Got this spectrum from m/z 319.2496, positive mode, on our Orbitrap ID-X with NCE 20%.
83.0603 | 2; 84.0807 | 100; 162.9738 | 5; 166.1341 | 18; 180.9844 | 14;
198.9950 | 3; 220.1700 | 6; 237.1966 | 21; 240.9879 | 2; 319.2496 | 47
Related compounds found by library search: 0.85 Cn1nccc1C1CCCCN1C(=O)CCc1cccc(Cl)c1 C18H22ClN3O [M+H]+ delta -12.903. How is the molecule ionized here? [M+H]+. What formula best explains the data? C18H30N4O. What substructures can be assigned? amide; primary amine; pyrrolidine; imidazole. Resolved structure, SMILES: Cc1nccn1CC1CCCN1C(=O)CC1(CN)CCCCC1.
